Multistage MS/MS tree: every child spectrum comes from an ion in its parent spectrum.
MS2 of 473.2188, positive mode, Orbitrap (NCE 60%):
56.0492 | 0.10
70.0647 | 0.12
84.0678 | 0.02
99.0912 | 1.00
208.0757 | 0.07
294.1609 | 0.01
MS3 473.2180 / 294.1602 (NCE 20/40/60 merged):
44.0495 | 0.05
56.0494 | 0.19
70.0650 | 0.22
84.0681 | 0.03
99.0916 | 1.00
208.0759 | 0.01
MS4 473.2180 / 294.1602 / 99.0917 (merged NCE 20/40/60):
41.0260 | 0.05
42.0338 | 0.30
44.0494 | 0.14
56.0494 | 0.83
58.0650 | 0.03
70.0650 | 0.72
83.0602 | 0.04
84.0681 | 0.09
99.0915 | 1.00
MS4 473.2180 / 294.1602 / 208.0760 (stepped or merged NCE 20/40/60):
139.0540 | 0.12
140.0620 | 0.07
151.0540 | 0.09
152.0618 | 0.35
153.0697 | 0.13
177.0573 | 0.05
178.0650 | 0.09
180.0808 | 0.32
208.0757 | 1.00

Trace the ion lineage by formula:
C27H29N4O4+, minus C9H9NO3 gives C18H20N3O+, minus C13H9NO gives C5H11N2+
C27H29N4O4+, minus C9H9NO3 gives C18H20N3O+, minus C4H10N2 gives C14H10NO+
{"adduct": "[M+H]+", "formula": "C27H28N4O4", "smiles": "O(C)c1ccc(NC(=O)N2CCN(Cc3nc4cc(-c5ccccc5)ccc4o3)CC2)c(OC)c1"}
